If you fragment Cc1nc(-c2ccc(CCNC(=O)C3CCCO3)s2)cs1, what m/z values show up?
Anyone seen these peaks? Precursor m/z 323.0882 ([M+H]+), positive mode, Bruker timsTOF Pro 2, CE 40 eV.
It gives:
210.0214 / 11; 208.0255 / 100 C10H10NS2+;
196.0255 / 7 C9H10NS2+; 195.0174 / 2;
166.9991 / 22; 150.0376 / 3 C8H8NS+;
136.0147 / 3; 134.0192 / 44;
123.0269 / 7; 71.0495 / 14 C4H7O+
